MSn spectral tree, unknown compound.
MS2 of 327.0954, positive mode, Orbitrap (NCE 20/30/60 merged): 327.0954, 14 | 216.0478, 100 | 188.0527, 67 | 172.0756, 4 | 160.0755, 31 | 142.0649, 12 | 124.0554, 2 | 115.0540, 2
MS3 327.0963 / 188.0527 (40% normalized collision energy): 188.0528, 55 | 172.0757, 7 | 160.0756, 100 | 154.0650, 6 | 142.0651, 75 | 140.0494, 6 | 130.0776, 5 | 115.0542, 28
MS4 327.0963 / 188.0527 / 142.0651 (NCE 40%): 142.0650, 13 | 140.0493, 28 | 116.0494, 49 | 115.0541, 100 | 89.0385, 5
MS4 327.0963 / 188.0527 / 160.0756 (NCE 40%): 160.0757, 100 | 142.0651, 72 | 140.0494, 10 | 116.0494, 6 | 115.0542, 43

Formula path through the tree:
C18H16FN2OS+, minus C7H6FNO gives C11H10NS+, minus CH2S gives C10H8N+
Q: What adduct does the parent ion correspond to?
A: [M+H]+
Q: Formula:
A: C18H15FN2OS
Q: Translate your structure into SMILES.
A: Cc1cc(SCC(=O)Nc2ccccc2F)nc2ccccc12
